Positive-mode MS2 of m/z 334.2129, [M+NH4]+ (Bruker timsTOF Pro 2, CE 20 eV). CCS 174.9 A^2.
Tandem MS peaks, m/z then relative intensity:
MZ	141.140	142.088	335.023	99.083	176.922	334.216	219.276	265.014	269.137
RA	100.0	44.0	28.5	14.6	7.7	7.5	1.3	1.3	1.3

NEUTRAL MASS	316.1787
FORMULA	C18H24N2O3
RDBE	8
SMILES	c1cccc2oc(C)c(C(=O)N3CC(C)N(CCO)C(C)C3)c12
